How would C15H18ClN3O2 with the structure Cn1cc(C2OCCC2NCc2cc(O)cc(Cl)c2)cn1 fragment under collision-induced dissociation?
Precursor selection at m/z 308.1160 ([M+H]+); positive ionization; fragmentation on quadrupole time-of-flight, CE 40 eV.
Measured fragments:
Dominant (> 30 %): [141.011]
Intermediate (5–30 %): [77.039, 136.088]
Minor (≤ 5 %): [95.061, 107.062, 109.077, 113.016, 119.061, 150.104, 167.107, 168.115]
